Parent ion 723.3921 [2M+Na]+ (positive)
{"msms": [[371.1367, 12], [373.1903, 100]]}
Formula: C19H27FN2O3
Fragments: 373.1903 C19H27FN2NaO3+
Instrument: Bruker timsTOF Pro 2
Collision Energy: 20/40/60 eV combined
Ccs: 254.0
